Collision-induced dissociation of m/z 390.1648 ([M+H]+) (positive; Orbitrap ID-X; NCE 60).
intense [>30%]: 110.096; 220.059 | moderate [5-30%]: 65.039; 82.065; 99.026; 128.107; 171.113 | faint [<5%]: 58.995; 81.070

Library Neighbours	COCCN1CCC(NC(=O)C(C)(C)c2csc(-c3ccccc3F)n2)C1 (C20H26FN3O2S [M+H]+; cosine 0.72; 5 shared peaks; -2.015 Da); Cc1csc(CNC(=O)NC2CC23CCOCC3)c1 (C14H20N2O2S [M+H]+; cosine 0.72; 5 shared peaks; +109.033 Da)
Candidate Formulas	C20H24FN3O2S (+0.5 ppm), C14H24ClN7O4 (-0.8 ppm), C15H19N9O4 (+3.9 ppm); 51 CHNOPSFCl formulas within 5 ppm
Formula	C20H24FN3O2S
Name	Ibiglustat
Smiles	CC(C)(NC(=O)OC1CN2CCC1CC2)c1csc(-c2ccc(F)cc2)n1
